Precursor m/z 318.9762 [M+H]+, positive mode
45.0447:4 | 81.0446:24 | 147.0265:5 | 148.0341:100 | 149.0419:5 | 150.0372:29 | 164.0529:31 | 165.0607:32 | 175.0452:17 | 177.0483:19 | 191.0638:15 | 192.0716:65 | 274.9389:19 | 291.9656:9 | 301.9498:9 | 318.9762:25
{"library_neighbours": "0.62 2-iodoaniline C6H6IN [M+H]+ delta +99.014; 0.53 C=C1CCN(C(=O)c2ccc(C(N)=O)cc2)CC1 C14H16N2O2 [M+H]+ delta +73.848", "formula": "C10H11IN2S", "fragments": "192.0716 C10H12N2S+, 165.0607 C9H11NS+, 164.0529 C9H10NS+, 150.0372 C8H8NS+, 148.0341 C9H8S+", "smiles": "Cc1sc(C)c(C2C=CNC=N2)c1I", "instrument": "Orbitrap ID-X", "collision_energy": "NCE 30%"}
